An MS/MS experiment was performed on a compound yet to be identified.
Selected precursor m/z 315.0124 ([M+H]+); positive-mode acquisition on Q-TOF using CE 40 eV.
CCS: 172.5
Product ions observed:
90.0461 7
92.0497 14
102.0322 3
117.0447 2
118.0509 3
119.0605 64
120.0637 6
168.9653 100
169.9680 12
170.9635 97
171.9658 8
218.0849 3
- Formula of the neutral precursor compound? C15H11BrN2O
- Canonical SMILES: N#Cc1ccc(NC(=O)Cc2ccc(Br)cc2)cc1
